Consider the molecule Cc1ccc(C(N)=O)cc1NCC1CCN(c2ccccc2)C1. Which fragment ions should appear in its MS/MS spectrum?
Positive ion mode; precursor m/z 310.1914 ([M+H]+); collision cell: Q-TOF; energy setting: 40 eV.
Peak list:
strong (>30%): 200.1078 [C13H14NO+] 163.0872 [C9H11N2O+] 160.1127 [C11H14N+] 158.0972 [C11H12N+] 132.0814 [C9H10N+] 120.0815 [C8H10N+]
medium (5-30%): 106.0658 [C7H8N+] 104.0502 [C7H6N+]
